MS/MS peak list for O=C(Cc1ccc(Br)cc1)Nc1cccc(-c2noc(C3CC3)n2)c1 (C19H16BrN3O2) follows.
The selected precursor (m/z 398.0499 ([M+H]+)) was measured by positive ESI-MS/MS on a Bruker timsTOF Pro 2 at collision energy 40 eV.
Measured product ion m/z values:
MZ <- c(69.033, 134.072, 134.107, 168.966, 200.080, 271.001, 330.028)
relInt <- c(33, 100, 11, 56, 11, 9, 22)
ion <- c(NA, "C7H8N3+", NA, "C7H6Br+", "C11H10N3O+", "C14H10BrN+", NA)
CCS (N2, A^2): 200.7
